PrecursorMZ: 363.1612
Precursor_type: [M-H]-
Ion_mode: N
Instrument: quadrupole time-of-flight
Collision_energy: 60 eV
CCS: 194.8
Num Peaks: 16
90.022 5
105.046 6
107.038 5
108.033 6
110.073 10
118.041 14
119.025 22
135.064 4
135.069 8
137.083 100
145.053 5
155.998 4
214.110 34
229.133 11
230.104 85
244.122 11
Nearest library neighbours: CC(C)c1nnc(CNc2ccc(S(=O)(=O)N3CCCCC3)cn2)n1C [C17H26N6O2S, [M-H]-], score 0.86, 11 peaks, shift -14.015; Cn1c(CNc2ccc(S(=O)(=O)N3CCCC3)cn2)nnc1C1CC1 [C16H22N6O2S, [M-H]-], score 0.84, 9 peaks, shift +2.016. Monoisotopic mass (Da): 364.1681. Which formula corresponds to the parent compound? C16H24N6O2S. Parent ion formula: C16H23N6O2S-. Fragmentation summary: 214.110 C11H12N5-; 137.083 C6H9N4-; 118.041 C6H4N3-. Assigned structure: CC(C)c1nnc(CNc2ccc(S(=O)(=O)N3CCCC3)cn2)n1C. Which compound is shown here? N-{[4-methyl-5-(propan-2-yl)-4H-1,2,4-triazol-3-yl]methyl}-5-(pyrrolidine-1-sulfonyl)pyridin-2-amine.
